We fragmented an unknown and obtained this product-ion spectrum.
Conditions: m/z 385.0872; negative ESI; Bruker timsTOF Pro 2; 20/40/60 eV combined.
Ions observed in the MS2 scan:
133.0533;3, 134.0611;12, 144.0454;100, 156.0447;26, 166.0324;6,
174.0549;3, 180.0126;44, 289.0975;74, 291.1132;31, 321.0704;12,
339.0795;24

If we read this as [M+HCOO]-, the neutral should be 385.0872 - 44.9982 = 340.0890 Da.
Formula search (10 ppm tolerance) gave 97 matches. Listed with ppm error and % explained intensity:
C18H14ClFN4 -0.3 ppm, 100%
C11H16N8OS2 +0.4 ppm, 100%
C18H16N2O3S +2.5 ppm, 100%
C18H16N2O3S or C18H14ClFN4? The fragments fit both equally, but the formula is C18H16N2O3S (+2.5 ppm, RDBE 12).
Breaking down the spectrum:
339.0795 C18H15N2O3S-, loss of formic acid from the adduct (CH2O2)
321.0704 C18H13N2O2S-, loss of CH4O3
180.0126 C8H6NO2S-, loss of C11H11NO3
166.0324 C8H8NOS-, loss of C11H9NO4
156.0447 C10H6NO-, loss of C9H11NO4S
144.0454 C9H6NO-, loss of C10H11NO4S
134.0611 C8H8NO-, loss of C11H9NO4S
Observed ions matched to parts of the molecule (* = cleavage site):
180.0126 *S(=O)Cc1cccc(C(N)=O)c1
156.0447 *Cc1cc(-c2ccccc2)on1
144.0454 *c1cc(-c2ccccc2)on1
134.0611 *Cc1cccc(C(N)=O)c1
Pretty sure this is NC(=O)c1cccc(CS(=O)Cc2cc(-c3ccccc3)on2)c1 - formula checks out as C18H16N2O3S.
